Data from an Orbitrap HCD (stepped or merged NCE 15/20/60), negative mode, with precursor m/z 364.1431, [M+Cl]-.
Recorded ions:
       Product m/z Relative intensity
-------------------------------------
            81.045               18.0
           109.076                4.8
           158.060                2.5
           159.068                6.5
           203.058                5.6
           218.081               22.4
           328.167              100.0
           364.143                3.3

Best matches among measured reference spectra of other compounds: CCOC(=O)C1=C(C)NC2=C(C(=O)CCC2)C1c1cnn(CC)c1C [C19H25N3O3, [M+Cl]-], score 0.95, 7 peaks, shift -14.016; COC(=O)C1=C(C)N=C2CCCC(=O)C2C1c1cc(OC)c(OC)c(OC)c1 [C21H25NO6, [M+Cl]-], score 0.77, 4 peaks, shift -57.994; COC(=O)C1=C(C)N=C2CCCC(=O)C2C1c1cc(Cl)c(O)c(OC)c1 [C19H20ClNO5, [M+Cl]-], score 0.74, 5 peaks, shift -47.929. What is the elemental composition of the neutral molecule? C18H23N3O3. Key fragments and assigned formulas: 328.167 C18H22N3O3-, 218.081 C12H12NO3-, 109.076 C6H9N2-, 81.045 C4H5N2-. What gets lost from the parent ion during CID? ClH (hydrogen chloride) to 328.167. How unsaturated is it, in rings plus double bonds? 9. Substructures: ester; ketone; methoxy; pyrazole. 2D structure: CCn1cc(C2C(C(=O)OC)=C(C)NC3=C2C(=O)CCC3)c(C)n1.
